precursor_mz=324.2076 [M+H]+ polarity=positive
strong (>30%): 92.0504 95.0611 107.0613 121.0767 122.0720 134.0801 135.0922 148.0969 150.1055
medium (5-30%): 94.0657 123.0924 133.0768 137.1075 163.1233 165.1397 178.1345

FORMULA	C20H25N3O
SMILES	CCN(CC)c1ccc(CNCC2=Cc3ccccc3OC2)cn1
INSTRUMENT	Bruker timsTOF Pro 2
COLLISION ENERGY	60 eV
CCS	170.1
